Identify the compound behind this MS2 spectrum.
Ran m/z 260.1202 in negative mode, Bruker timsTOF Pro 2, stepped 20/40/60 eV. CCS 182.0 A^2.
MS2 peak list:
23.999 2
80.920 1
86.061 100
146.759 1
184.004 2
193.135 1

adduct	[M-H]-
formula	C14H16FN3O
smiles	CCCC(=O)NC(c1ccc(F)cc1)c1ncc[nH]1
